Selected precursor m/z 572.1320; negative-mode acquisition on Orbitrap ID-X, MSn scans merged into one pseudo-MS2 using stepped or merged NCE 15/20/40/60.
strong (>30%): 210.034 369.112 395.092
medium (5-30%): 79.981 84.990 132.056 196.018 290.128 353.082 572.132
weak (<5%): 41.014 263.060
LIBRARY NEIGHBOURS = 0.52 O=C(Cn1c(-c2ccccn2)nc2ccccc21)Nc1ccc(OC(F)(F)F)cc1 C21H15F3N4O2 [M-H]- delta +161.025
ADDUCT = [M-H]-
FORMULA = C25H22F3N7O4S
FRAGMENTS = 132.056 C7H6N3-, 84.990 CF3O-, 79.981 H2NO2S-
CLASS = Organonitrogen compounds / Amines
SMILES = CN(c1ccc(NC(=O)Nc2ccc(OC(F)(F)F)cc2)cc1)c1ccnc(Nc2cccc(S(N)(=O)=O)c2)n1
